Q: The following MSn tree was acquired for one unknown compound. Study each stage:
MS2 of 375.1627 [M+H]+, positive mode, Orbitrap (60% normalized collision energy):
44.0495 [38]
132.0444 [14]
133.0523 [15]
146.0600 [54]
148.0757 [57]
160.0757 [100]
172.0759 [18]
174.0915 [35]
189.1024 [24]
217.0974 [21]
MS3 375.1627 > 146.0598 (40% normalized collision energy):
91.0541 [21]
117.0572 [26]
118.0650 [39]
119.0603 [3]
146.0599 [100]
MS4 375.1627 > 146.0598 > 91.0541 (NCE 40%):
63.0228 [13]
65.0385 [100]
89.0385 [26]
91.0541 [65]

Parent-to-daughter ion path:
C19H21F2N4O2+ -(C10H13F2N3O)-> C9H8NO+ -(C2HNO)-> C7H7+
1. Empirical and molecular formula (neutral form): C19H20F2N4O2
2. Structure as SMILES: C(C)(NC(=O)N1CC2CC(C1)c1cccc(=O)n1C2)c1c(F)cncc1F
